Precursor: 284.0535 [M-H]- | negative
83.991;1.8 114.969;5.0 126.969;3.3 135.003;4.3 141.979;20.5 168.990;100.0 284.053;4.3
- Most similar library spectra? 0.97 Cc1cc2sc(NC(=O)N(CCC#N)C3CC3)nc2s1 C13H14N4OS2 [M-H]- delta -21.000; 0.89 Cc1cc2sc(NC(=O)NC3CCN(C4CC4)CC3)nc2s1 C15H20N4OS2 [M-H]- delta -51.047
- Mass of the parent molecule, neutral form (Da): 285.0606
- Predicted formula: C11H15N3O2S2
- Which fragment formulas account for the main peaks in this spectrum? 168.990 C6H5N2S2-, 141.979 C5H4NS2-
- Determine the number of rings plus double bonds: 6
- Structure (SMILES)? s1c(C)cc2sc(NC(=O)NC(C)(C)CO)nc12
- Instrument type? Bruker timsTOF Pro 2
- Energy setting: 20/40/60 eV combined
- Collision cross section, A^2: 179.6
